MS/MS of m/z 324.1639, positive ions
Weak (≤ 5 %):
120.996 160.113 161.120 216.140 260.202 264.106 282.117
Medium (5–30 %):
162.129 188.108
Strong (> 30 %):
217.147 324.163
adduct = [M+H]+
candidate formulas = C17H25NO3S (+3.4 ppm), C14H23F2NO5 (+6.8 ppm), C14H21N5O4 (-8.4 ppm); 25 CHNOPSFCl formulas within 10 ppm
formula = C17H25NO3S
fragments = 217.147 C14H19NO+, 188.108 C12H14NO+, 162.129 C11H16N+, 160.113 C11H14N+
smiles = C(C)c1cccc2c1N(C(=O)C(C)S(=O)(=O)C(C)C)CCC2
name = 1-(8-ethyl-1,2,3,4-tetrahydroquinolin-1-yl)-2-(propane-2-sulfonyl)propan-1-one
instrument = Bruker timsTOF Pro 2
collision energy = 20 eV
